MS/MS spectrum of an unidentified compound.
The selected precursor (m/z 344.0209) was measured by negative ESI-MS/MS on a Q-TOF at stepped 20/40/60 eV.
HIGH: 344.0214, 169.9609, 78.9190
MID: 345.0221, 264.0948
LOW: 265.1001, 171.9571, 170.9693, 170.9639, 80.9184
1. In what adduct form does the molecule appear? [M-H]-
2. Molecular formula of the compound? C16H13BrFN3
3. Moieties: aniline nitrogen, benzene ring, pyrazole, aryl fluoride, aryl bromide
4. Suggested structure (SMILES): Fc1ccc(-c2n[nH]cc2CNc2ccc(Br)cc2)cc1
